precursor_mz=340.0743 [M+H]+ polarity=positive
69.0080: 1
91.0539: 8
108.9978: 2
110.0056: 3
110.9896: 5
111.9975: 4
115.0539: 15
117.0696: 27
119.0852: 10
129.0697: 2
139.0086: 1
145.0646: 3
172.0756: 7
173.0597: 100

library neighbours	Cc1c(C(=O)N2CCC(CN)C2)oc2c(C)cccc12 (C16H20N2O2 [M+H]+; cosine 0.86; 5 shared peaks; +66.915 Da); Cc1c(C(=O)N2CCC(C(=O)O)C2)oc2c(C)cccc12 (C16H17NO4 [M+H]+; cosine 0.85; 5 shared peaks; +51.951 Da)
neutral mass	339.0678
formula	C17H13N3O3S
fragments	173.0597 C11H9O2+, 172.0756 C11H10NO+, 119.0852 C9H11+, 117.0696 C9H9+, 115.0539 C9H7+
smiles	Cc1ccc2c(C)c(C(=O)Nc3nonc3-c3cccs3)oc2c1
name	3,6-dimethyl-N-[4-(2-thienyl)-1,2,5-oxadiazol-3-yl]-1-benzofuran-2-carboxamide
instrument	Orbitrap ID-X
collision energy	NCE 60%
